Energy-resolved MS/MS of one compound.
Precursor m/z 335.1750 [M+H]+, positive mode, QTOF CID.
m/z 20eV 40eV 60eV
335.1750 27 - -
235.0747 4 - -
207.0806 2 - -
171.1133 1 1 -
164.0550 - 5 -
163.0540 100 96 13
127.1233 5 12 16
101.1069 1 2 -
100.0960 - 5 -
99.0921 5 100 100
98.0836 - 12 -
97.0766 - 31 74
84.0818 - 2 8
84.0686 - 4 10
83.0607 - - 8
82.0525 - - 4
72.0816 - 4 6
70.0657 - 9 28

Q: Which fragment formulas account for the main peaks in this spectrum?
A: 127.1233 C7H15N2+; 99.0921 C5H11N2+; 97.0766 C5H9N2+; 84.0686 C4H8N2+; 70.0657 C4H8N+
Q: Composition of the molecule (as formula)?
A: C13H26N4O4S
Q: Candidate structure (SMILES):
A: CCC(C(=O)O)N1CCN(S(=O)(=O)N2CCN(C)CC2)CC1
